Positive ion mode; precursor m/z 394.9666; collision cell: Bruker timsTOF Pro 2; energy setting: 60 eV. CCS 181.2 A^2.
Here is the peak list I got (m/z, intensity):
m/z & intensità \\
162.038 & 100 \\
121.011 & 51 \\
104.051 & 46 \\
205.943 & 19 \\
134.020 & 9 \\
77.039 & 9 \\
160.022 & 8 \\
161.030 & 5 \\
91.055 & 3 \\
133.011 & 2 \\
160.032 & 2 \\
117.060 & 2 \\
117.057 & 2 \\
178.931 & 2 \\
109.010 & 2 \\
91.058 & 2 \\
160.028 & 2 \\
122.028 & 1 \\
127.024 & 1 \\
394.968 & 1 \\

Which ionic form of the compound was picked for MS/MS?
[M+H]+
Which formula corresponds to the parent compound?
C16H9BrF2N2OS
Annotation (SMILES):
O=C(Nc1c(F)cc(Br)cc1F)c1cnc(-c2ccccc2)s1
